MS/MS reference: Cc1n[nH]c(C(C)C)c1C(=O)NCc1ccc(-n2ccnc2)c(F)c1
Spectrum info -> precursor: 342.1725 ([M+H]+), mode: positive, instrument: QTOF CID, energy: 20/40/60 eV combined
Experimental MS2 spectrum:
342.1731 | 100.0; 190.0780 | 36.1; 176.0748 | 24.7; 218.0729 | 20.0; 175.0671 | 10.3; 148.0563 | 9.3; 163.0669 | 4.8; 136.0568 | 2.7
Collision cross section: 195.5
